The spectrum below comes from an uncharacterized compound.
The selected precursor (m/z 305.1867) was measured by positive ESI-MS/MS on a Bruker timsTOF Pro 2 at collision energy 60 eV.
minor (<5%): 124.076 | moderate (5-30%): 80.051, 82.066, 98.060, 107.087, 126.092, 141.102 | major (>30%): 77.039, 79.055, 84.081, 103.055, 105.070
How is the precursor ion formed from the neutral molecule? [M+H]+
Elemental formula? C17H24N2O3
Common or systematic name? N-(1-acetylpiperidin-4-yl)-2-(2,5-dimethylphenoxy)acetamide
Structure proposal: CC(=O)N1CCC(NC(=O)COc2cc(C)ccc2C)CC1
